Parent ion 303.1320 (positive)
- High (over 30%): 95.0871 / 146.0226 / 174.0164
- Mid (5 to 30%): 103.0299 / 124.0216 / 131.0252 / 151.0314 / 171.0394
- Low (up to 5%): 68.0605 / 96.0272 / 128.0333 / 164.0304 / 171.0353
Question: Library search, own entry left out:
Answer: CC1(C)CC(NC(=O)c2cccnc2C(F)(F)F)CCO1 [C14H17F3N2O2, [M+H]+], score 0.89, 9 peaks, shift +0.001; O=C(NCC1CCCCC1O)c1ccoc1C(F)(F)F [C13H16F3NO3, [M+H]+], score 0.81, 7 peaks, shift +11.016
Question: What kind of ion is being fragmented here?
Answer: [M+H]+
Question: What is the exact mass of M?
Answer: 302.1242
Question: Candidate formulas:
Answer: C14H17F3N2O2 (+1.7 ppm), C10H19N6O3P (-3.0 ppm), C7H14F4N8O (+6.8 ppm); 38 CHNOPSFCl formulas within 10 ppm
Question: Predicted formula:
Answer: C14H17F3N2O2
Question: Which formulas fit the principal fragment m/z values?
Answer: 174.0164 C7H3F3NO+; 146.0226 C8H4NO2+; 95.0871 C7H11+
Question: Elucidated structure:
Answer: O=C(NCC(O)C1CCCC1)c1cccnc1C(F)(F)F
Question: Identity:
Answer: N-(2-cyclopentyl-2-hydroxyethyl)-2-(trifluoromethyl)pyridine-3-carboxamide
Question: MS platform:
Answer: Bruker timsTOF Pro 2
Question: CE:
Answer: 40 eV
Question: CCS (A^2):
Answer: 243.7
